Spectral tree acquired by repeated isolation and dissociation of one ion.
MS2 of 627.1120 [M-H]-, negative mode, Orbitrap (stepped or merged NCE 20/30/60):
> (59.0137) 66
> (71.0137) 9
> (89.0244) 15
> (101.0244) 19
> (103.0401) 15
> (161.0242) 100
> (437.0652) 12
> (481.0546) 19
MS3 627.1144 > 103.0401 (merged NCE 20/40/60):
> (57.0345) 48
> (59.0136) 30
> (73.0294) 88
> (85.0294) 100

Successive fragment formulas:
C33H23O13- -(C29H16O10)-> C4H7O3-
Candidate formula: C33H24O13. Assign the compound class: Coumarins and derivatives / Coumarin glycosides. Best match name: Edgeworoside A. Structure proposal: CC1OC(Oc2ccc3ccc(=O)oc3c2-c2c(O)ccc3cc(Oc4ccc5ccc(=O)oc5c4)c(=O)oc23)C(O)C(O)C1O.
